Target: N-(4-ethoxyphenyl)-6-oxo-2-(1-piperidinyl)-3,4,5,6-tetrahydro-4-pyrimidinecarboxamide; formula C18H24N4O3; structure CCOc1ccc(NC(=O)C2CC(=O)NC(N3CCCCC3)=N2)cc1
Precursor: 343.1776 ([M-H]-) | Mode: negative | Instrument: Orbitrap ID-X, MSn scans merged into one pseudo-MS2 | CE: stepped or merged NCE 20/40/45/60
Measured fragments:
- 5-30%: 41.0028 [C2HO-]; 41.9983 [CNO-]; 134.0246 [C7H4NO2-]; 136.0761 [C8H10NO-]; 180.1139 [C9H14N3O-]
- 30-100%: 107.0374; 178.0983 [C9H12N3O-]; 343.1775 [C18H23N4O3-]
